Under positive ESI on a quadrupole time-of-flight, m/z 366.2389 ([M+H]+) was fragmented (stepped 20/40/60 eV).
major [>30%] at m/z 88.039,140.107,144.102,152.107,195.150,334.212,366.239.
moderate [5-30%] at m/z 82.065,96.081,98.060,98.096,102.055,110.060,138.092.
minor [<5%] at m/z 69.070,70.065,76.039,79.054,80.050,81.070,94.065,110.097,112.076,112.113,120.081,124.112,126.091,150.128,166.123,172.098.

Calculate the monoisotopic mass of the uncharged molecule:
365.2315
Deduce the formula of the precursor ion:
C19H32N3O4+
Exercise: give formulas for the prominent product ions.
334.212 C18H28N3O3+; 195.150 C11H19N2O+; 144.102 C7H14NO2+; 140.107 C8H14NO+; 88.039 C3H6NO2+
Assignment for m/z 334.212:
C18H28N3O3+
What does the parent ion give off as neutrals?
CH4O (methanol) to 334.212
Determine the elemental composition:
C19H31N3O4
Equivalents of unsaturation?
6
Functional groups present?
amide; lactam; methoxy; carbamate; piperidine
Output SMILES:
COC(=O)NC(CC(C)C)C(=O)N1CCC2C(CCC(=O)N2C2CC2)C1
